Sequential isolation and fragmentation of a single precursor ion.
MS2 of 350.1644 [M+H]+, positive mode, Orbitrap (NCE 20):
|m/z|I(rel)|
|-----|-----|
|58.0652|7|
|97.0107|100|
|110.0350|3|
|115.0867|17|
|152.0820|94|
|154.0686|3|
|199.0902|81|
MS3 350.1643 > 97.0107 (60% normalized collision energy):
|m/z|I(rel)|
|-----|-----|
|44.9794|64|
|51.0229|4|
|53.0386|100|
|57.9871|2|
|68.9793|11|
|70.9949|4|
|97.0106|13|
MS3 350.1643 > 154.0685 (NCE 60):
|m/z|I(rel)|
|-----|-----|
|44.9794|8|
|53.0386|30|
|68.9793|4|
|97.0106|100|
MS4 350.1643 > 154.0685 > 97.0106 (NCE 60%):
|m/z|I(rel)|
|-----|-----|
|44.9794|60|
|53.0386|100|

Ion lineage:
C16H24N5O2S+ -(C11H19N5O2)-> C5H5S+
C16H24N5O2S+ -(C8H12N4O2)-> C8H12NS+ -(C3H7N)-> C5H5S+
What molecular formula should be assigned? C16H23N5O2S
What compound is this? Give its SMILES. CCCn1nccc1NC(=O)NC(CC)C(=O)NCc1cccs1
